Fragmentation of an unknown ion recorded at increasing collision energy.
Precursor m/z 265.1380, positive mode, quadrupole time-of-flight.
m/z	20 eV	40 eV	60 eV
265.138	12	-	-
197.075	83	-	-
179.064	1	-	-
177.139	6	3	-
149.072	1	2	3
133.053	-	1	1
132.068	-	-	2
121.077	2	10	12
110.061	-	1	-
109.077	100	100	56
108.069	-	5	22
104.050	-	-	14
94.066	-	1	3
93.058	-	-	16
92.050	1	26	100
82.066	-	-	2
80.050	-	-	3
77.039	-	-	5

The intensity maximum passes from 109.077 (C6H9N2+) at low energy to 92.050 (C6H6N+) at high energy.
{"adduct": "[M+H]+", "fragments": "197.075 C9H13N2OS+, 121.077 C7H9N2+, 109.077 C6H9N2+, 108.069 C6H8N2+, 104.050 C7H6N+, 93.058 C6H7N+, 92.050 C6H6N+", "formula": "C14H20N2OS", "smiles": "CSCC(=O)Nc1cccc(NC2CCCC2)c1", "name": "N-[3-(cyclopentylamino)phenyl]-2-(methylsulfanyl)acetamide"}
